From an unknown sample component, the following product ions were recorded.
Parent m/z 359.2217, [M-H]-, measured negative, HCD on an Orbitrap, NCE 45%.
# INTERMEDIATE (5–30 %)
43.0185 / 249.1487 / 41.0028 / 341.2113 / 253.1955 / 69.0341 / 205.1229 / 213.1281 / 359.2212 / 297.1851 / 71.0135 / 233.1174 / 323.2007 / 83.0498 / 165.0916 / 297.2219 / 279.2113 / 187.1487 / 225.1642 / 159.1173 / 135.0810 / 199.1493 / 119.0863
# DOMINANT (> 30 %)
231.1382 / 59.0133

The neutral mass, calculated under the [M-H]- assumption, is 359.2217 + 1.0073 = 360.2290 Da.
Considering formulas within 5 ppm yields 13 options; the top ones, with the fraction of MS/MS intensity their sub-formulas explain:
C16H33N4O3P -0.1 ppm, 60%
C15H29FN6O3 +1.3 ppm, 60%
C12H30F2N6O4 -1.9 ppm, 72%
C22H32O4 -3.0 ppm, 96%
C18H28N6O2 +4.4 ppm, 71%
Fragment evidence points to C22H32O4; deviation -3.0 ppm, 7 rings plus double bonds.
Fragment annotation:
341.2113 C22H29O3-, loss of water (H2O)
253.1955 C19H25-, loss of C3H6O4
249.1487 C15H21O3-, loss of C7H10O
231.1382 C15H19O2-, loss of C7H12O2
205.1229 C13H17O2-, loss of C9H14O2
69.0341 C4H5O-, loss of C18H26O3
59.0133 C2H3O2-, loss of C20H28O2; acetate or sugar cross-ring ion
43.0185 C2H3O-, loss of C20H28O3
41.0028 C2HO-, loss of C20H30O3
Each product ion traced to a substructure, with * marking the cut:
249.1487 *C=CC1C(O)CC2CC(=CCCCC(=O)O)CC21
69.0341 *CCCC(*)=O
59.0133 *CC(=O)O
The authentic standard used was Iloprost, C22H32O4, SMILES O=C(O)CCCC=C1CC2CC(O)C(C=CC(O)C(C)CC#CC)C2C1.
Configuration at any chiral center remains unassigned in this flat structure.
